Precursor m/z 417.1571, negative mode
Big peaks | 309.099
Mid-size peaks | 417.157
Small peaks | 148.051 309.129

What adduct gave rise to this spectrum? [M-H]-. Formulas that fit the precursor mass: C16H27F4N2O4P (-0.2 ppm), C23H22N4O4 (+0.6 ppm), C17H31N4O2PS2 (+4.2 ppm); 82 CHNOPSFCl formulas within 5 ppm. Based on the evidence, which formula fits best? C23H22N4O4. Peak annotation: 309.099 C16H13N4O3-. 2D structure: O=C(NCc1ccc(C(=O)N2CCc3c(nc[nH]c3=O)C2)cc1)OCc1ccccc1. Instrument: Orbitrap ID-X. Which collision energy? 20% (normalized).
